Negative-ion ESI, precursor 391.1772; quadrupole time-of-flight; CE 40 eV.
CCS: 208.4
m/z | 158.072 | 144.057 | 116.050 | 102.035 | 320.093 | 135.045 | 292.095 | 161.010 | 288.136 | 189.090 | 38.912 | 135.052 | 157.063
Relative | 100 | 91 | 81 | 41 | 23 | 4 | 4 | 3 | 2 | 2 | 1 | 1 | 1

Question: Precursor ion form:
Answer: [M-H]-
Question: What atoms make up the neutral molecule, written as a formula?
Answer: C22H24N4O3
Question: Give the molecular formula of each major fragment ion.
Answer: 158.072 C9H8N3-; 144.057 C8H6N3-; 116.050 C8H6N-
Question: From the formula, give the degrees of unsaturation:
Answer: 13
Question: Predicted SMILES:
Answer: CC(C)C(NC(=O)Cn1cnc(-c2ccccc2)n1)c1ccc2c(c1)OCCO2
